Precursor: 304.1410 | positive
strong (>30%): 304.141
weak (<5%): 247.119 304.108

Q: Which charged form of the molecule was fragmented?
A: [M+H]+
Q: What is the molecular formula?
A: C14H17N5O3
Q: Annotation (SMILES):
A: CC(=O)Cn1c(C)c(C)n2c3c(=O)n(C)c(=O)n(C)c3nc12
Q: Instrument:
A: Orbitrap ID-X
Q: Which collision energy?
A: 20% (normalized)
